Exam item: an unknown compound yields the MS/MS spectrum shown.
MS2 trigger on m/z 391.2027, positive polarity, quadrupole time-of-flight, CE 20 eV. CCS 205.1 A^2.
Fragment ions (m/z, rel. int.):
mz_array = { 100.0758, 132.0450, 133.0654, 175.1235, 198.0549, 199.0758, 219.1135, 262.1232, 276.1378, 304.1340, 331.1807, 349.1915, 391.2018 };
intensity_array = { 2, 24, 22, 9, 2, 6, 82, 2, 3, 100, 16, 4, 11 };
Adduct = [M+H]+
Formula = C24H26N2O3
Groups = amide; benzene ring; furan
Smiles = CCc1ccc(-c2ccc(C(=O)Nc3ccccc3CN(CC)C(C)=O)o2)cc1
